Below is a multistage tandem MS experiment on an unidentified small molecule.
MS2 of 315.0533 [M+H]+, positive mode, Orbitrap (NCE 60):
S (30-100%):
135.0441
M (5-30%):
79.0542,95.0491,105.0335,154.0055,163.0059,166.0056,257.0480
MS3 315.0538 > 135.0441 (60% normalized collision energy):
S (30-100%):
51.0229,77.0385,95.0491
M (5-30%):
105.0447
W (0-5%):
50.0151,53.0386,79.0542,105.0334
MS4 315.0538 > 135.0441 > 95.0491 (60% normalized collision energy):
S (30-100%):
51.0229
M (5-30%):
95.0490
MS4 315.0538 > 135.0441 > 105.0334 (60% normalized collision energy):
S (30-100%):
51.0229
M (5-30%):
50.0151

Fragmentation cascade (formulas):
C16H12ClN2O3+ -(C8H5ClN2O)-> C8H7O2+ -(C2O)-> C6H7O+
C16H12ClN2O3+ -(C8H5ClN2O)-> C8H7O2+ -(CH2O)-> C7H5O+
Question: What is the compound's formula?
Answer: C16H11ClN2O3
Question: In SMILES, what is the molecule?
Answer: O=c1[nH]c(Cc2cccc3c2OCO3)nc2cc(Cl)ccc12
